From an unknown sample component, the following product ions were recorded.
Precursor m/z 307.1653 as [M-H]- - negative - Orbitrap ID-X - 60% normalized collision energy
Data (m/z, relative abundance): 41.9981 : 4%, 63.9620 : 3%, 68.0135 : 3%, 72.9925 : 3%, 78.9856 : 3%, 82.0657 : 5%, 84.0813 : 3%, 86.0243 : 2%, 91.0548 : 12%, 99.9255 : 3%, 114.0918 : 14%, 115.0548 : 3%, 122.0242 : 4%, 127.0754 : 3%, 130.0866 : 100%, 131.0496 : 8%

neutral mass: 308.1736
precursor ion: C16H23N2O4-
fragments: 131.0496 C9H7O-, 130.0866 C6H12NO2-, 122.0242 C6H4NO2-, 115.0548 C9H7-, 114.0918 C6H12NO-, 91.0548 C7H7-, 82.0657 C5H8N-, 41.9981 CNO-
diagnostic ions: 41.9981 = cyanate
formula: C16H24N2O4
rdbe: 6
class: Peptidomimetics / Hybrid peptides
np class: Amino acids and Peptides; Small peptides
groups: carboxylic acid, amide, alcohol, primary amine, benzene ring
smiles: CC(C)CC(NC(=O)C(O)C(N)Cc1ccccc1)C(=O)O
name: Bestatin
